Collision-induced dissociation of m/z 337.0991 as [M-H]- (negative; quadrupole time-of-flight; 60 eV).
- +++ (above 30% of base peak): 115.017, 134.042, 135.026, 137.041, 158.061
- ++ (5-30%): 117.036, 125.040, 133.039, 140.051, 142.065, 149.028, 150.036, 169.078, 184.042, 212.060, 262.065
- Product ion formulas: 158.061 C10H8NO-, 137.041 C8H6FO-, 135.026 C8H4FO-
- Annotate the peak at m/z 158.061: C10H8NO-
- What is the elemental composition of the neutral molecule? C19H15FN2O3
- Anyone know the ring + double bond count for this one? 13
- Molecular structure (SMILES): NC(=O)C1Cc2ccccc2CN1C(=O)c1cc2cc(F)ccc2o1
